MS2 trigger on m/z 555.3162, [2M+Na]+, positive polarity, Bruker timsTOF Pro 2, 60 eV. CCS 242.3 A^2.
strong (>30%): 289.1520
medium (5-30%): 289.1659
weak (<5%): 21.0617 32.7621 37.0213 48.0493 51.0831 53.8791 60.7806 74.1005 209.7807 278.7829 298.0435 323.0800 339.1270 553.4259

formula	C14H22N2O3
precursor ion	C28H44N4NaO6+
